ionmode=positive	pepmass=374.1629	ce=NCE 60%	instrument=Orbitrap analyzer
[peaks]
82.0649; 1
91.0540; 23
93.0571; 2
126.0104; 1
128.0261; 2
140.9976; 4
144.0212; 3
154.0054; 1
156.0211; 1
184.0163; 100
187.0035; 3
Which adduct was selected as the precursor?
[M+H]+
What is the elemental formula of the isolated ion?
C20H25ClN3O2+
Key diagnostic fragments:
91.0540 = benzyl/tropylium
Deduce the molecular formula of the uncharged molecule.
C20H24ClN3O2
What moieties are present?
amide; methoxy; tertiary amine; aniline nitrogen; benzene ring; piperidine; aryl chloride
Deduced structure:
COc1cc(N)c(Cl)cc1C(=O)NC1CCN(Cc2ccccc2)CC1
Q: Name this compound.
Clebopride
